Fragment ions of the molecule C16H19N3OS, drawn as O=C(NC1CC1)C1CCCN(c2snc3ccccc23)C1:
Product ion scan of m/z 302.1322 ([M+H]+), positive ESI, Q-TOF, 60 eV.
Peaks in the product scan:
109.012 23
117.048 51
124.022 25
129.047 27
135.014 33 C7H5NS+
136.022 100 C7H6NS+
163.033 97 C8H7N2S+
189.049 33 C10H9N2S+
CCS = 168.9
